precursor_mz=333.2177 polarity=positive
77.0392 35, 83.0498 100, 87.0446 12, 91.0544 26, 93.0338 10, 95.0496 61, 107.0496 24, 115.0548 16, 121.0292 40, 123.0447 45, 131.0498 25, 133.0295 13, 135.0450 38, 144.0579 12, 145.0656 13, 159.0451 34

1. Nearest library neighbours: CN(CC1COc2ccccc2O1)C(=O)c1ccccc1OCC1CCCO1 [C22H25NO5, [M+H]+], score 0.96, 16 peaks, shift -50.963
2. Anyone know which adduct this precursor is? [M+H]+
3. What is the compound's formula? C19H28N2O3
4. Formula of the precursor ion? C19H29N2O3+
5. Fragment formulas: 159.0451 C10H7O2+, 135.0450 C8H7O2+, 123.0447 C7H7O2+, 121.0292 C7H5O2+, 95.0496 C6H7O+, 91.0544 C7H7+, 83.0498 C5H7O+, 77.0392 C6H5+
6. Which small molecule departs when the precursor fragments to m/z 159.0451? C9H22N2O
7. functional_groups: amide, secondary amine, benzene ring, piperidine
8. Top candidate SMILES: CNCC1CCCN(C(=O)c2ccccc2OCC2CCCO2)C1
9. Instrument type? Bruker timsTOF Pro 2
10. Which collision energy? 60 eV
11. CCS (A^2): 175.2
